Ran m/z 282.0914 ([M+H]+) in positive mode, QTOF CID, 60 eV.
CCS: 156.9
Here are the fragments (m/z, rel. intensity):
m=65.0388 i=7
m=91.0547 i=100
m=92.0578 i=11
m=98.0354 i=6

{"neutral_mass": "281.0834", "candidate_formulas": "C10H9F2N7O (+1.6 ppm), C12H15N3O3S (+2.5 ppm), C9H14ClF2N5O (-4.9 ppm); 32 CHNOPSFCl formulas within 10 ppm", "formula": "C12H15N3O3S", "smiles": "c1cccc(CS(=O)(=O)c2nnc(O)n2CCC)c1"}
